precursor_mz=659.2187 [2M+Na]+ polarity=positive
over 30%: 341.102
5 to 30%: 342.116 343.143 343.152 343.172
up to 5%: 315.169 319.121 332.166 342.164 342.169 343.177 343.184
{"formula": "C15H18N4O2S", "instrument": "Bruker timsTOF Pro 2", "collision_energy": "20 eV", "ccs": "243.4"}
